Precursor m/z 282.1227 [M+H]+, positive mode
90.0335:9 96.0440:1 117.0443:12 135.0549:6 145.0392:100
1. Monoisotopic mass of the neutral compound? 281.1164
2. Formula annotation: C16H15N3O2
3. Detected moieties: amide, methoxy, benzene ring, pyridine, pyrazole
4. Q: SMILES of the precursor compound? COc1cc(C)ccc1NC(=O)c1cnn2ccccc12
5. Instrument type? Orbitrap ID-X
6. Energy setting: NCE 60
